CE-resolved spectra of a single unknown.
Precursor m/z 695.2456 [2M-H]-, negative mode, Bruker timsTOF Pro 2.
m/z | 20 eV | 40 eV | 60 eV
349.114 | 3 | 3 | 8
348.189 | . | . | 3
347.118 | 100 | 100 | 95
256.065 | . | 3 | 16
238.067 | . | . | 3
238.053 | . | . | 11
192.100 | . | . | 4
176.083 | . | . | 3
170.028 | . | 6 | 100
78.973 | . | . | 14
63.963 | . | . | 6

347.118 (C16H19N4O3S-) rules the low-energy spectrum, and 170.028 (C7H8NO2S-) rules the high-energy one.
Fragment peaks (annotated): 347.118 C16H19N4O3S-, 170.028 C7H8NO2S-, 78.973 HNO2S-. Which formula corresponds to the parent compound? C16H20N4O3S. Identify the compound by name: N-[(2R,3R)-1-methyl-2-(1-methyl-1H-pyrazol-5-yl)-5-oxopyrrolidin-3-yl]-1-phenylmethanesulfonamide. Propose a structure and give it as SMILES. CN1C(=O)CC(NS(=O)(=O)Cc2ccccc2)C1c1ccnn1C.
